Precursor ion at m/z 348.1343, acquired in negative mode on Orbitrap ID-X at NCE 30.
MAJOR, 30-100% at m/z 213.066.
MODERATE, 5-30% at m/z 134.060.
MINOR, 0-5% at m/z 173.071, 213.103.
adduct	[M-H]-
candidate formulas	C15H20ClN7O (-0.6 ppm), C15H19F4N3O2 (+0.7 ppm), C10H17F2N9O3 (-1.9 ppm), C20H19N3O3 (-3.1 ppm), C18H18F3N3O (+4.0 ppm); 31 CHNOPSFCl formulas within 5 ppm
formula	C20H19N3O3
smiles	CCc1nc(OCC(=O)Nc2cccc(C(C)=O)c2)c2ccccc2n1
